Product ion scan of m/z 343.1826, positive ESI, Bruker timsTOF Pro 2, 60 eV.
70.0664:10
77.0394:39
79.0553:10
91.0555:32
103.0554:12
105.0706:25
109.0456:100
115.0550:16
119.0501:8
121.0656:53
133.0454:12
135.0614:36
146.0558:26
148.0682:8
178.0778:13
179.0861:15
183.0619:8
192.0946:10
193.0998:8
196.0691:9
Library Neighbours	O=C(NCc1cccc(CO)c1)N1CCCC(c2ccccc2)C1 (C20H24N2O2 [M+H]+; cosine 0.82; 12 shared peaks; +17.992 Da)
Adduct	[M+H]+
Candidate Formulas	C10H24F2N8OS (-2.5 ppm), C14H31ClN2O3S (+2.7 ppm), C20H23FN2O2 (+2.8 ppm); 45 CHNOPSFCl formulas within 10 ppm
Formula	C20H23FN2O2
Fragments	148.0682 C10H9F+; 135.0614 C9H8F+; 133.0454 C9H6F+; 109.0456 C7H6F+; 70.0664 C4H8N+
Diagnostic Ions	109.0456 = fluorobenzyl, 70.0664 = pyrrolinium (proline/pyrrolidine immonium)
Smiles	O=C(NCc1cccc(CO)c1)N1CCCC1Cc1ccc(F)cc1
Name	2-[(4-fluorophenyl)methyl]-N-{[3-(hydroxymethyl)phenyl]methyl}pyrrolidine-1-carboxamide
